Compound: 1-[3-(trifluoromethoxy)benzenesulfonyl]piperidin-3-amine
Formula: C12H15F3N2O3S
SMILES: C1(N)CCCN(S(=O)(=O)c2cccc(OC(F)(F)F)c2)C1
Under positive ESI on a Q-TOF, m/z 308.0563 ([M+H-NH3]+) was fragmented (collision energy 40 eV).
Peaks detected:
{75.023, 100} <C6H3+>
{95.028, 50}
{161.022, 68} <C7H4F3O+>
{189.023, 8}
{189.027, 34}
CCS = 158.7
